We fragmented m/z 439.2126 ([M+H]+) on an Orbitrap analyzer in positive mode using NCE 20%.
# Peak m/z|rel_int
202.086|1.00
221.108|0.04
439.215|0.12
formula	C27H26N4O2
smiles	COCCn1cc(C(=O)NC(Cc2ccccc2)c2nc3ccccc3[nH]2)c2ccccc21
